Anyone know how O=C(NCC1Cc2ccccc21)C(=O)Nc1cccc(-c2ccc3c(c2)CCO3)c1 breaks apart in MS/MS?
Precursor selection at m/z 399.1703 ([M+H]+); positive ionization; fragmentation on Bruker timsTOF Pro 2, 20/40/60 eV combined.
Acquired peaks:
Tall (over 30%)	91.0546 [C7H7+] 115.0546 [C9H7+] 117.0701 [C9H9+]
Medium (5 to 30%)	134.0969 [C9H12N+] 152.0624 [C12H8+] 167.0853 [C13H11+] 195.0808 [C14H11O+] 212.1074 [C14H14NO+] 295.1081 [C17H15N2O3+] 399.1704 [C25H23N2O3+]
Short (up to 5%)	165.0704 [C13H9+] 177.0702 [C14H9+] 238.0866 [C15H12NO2+]
Collision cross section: 195.8
